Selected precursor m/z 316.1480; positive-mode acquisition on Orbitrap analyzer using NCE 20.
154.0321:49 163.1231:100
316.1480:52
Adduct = [M+H]+
Candidate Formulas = C17H21N3OS (+0.6 ppm), C15H26NO2PS (-4.6 ppm), C12H21F4N3S (+4.7 ppm); 16 CHNOPSFCl formulas within 5 ppm
Formula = C17H21N3OS
Groups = amide, pyridine, piperidine, thiazole
Smiles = CCc1nc(CC(=O)N2CCC(c3ccccn3)CC2)cs1
